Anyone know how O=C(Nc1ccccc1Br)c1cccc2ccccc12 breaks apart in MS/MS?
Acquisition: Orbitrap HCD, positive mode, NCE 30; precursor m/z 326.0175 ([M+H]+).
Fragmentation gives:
129.070: 11 [C10H9+] | 155.049: 100 [C11H7O+] | 197.955: 7 [C7H5BrNO+] | 326.018: 8 [C17H13BrNO+]
